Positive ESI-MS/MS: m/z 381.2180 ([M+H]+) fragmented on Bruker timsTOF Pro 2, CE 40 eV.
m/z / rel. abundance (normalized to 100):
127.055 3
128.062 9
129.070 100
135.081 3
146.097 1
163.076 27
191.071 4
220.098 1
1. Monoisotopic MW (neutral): 380.2100
2. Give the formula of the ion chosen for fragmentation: C23H29N2O3+
3. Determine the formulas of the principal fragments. 191.071 C11H11O3+; 163.076 C10H11O2+; 129.070 C10H9+; 128.062 C10H8+
4. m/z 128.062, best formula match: C10H8+
5. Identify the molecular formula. C23H28N2O3
6. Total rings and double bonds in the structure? 11
7. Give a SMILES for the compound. COc1ccc2c(c1)CC(C(=O)NCC1(N(C)C)Cc3ccccc3C1)CO2
